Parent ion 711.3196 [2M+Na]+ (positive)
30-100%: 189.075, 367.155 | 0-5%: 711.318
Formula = C18H21FN4O2
Smiles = O=C1CCCN1Cc1cn(C2(c3ccc(F)cc3)CCOCC2)nn1
Instrument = Bruker timsTOF Pro 2
Collision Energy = stepped 20/40/60 eV
Ccs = 263.0
